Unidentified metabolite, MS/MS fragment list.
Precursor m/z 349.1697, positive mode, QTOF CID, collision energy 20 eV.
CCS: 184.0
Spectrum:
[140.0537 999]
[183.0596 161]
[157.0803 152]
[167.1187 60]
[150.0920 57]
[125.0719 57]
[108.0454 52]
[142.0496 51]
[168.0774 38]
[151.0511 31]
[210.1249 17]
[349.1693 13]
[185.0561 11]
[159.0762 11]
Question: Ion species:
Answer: [M+H]+
Question: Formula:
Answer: C17H24N4O2S
Question: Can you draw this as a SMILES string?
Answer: Cc1cnc(C(C)(C)NC(=O)NCc2cccnc2OC(C)C)s1
